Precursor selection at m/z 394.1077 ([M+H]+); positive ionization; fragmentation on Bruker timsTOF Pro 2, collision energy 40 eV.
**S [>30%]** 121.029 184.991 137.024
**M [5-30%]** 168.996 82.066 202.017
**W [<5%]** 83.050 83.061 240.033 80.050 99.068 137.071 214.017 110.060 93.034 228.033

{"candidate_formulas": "C14H17F6NO5 (-1.7 ppm), C13H18F2N5O5P (-2.4 ppm), C17H19N3O6S (+2.5 ppm), C12H15ClF3N9O (-9.1 ppm); 151 CHNOPSFCl formulas within 10 ppm", "formula": "C17H19N3O6S", "fragments": "184.991 C7H5O4S+, 168.996 C7H5O3S+, 121.029 C7H5O2+", "smiles": "O1C(CNS(=O)(=O)c2ccc3c(c2)OCO3)CCC1c1nc(C2CC2)no1"}
